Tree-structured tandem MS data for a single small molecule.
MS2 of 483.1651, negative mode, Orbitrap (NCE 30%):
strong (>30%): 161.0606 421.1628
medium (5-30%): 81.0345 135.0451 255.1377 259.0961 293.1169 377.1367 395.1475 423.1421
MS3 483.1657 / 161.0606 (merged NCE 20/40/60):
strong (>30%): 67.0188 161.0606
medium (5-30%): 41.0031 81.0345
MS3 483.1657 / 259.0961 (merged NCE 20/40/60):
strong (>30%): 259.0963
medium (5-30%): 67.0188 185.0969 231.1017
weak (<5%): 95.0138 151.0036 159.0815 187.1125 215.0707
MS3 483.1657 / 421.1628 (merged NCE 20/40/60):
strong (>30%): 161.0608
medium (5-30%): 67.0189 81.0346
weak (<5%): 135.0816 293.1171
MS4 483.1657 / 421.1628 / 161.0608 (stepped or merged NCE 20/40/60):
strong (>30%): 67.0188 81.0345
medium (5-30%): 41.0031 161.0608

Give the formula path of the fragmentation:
C26H27O9-, minus C16H18O7 gives C10H9O2-
C26H27O9-, minus C11H12O5 gives C15H15O4-
C26H27O9-, minus CH2O3 gives C25H25O6-, minus C15H16O4 gives C10H9O2-
What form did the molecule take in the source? [M-H]-. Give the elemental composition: C26H28O9. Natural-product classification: Terpenoids > Triterpenoids > Limonoids. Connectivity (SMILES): CC1(C)OC2CC(=O)OCC23C1=C(O)C(=O)C1(C)C3CCC2(C)C(c3ccoc3)OC(=O)C3OC321. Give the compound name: Limonin diosphenol.
